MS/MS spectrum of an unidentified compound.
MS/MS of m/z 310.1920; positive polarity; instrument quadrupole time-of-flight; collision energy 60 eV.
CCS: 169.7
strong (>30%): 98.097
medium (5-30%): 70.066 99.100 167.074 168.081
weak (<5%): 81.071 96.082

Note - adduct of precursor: [M+H]+. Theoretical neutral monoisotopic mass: 309.1841. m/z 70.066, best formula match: C4H8N+. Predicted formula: C19H23N3O. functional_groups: amide; secondary amine; benzene ring; pyridine; piperidine. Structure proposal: CC1(C(=O)NCc2cccc(-c3ccccn3)c2)CCCCN1.
